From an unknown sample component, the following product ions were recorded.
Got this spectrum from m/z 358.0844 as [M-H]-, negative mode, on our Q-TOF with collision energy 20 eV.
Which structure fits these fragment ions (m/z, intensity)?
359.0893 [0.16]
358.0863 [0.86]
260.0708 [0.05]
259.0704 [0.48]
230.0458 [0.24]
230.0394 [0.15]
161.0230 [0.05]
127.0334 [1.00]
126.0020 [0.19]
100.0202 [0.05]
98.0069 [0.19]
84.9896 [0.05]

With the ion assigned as [M-H]-, the free molecule has mass 358.0844 + 1.0073 = 359.0917.
formula_candidates=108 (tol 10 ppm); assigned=C15H16F3N3O2S; error=+0.4 ppm; rdbe=8
Reading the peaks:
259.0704 C11H10F3N2O2-, loss of C4H5NS
161.0230 C7H4F3O-, loss of C8H11N3OS
127.0334 C5H7N2S-, loss of C10H8F3NO2
126.0020 C5H4NOS-, loss of C10H11F3N2O
98.0069 C4H4NS-, loss of C11H11F3N2O2
84.9896 CF3O-, loss of C14H15N3OS
Structural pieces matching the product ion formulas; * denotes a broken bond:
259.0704 *CNC(=O)NC(C)c1ccc(OC(F)(F)F)cc1
161.0230 *c1ccc(OC(F)(F)F)cc1
127.0334 *NCc1scnc1C
98.0069 *c1scnc1C
Note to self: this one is c1cc(C(C)NC(=O)NCc2scnc2C)ccc1OC(F)(F)F, C15H16F3N3O2S.
